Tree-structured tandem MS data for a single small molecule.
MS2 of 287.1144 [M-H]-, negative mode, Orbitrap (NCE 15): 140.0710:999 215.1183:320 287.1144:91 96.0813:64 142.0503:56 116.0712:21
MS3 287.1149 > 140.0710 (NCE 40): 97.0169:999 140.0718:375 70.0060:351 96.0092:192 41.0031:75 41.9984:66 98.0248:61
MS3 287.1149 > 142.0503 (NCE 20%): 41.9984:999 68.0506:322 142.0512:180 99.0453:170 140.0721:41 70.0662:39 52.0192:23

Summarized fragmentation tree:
C14H15N4O3- -(C8H7N3)-> C6H8NO3-
FORMULA	C14H16N4O3
SMILES	CC(C)C(NC(=O)c1cn(-c2ccccc2)nn1)C(=O)O
